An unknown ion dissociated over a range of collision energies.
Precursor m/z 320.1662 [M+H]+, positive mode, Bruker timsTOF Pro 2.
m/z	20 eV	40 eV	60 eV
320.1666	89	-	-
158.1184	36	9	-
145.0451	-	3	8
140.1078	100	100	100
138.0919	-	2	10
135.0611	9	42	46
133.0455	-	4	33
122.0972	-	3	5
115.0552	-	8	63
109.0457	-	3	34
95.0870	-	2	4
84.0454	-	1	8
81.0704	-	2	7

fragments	158.1184 C8H16NO2+; 140.1078 C8H14NO+; 138.0919 C8H12NO+; 135.0611 C9H8F+; 133.0455 C9H6F+; 109.0457 C7H6F+
formula	C18H22FNO3
smiles	O=C(O)CCC1CCCCN1C(=O)CC=Cc1ccc(F)cc1
